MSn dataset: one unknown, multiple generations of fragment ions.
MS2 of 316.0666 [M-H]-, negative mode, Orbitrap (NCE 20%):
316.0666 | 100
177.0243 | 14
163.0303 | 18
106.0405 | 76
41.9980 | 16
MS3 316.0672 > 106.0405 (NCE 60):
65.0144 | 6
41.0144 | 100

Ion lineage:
C14H11FN5OS- -(C9H7FN2OS)-> C5H4N3-
Formula: C14H12FN5OS
Smiles: Cc1cc(N)nc(SCc2nnc(-c3ccc(F)cc3)o2)n1
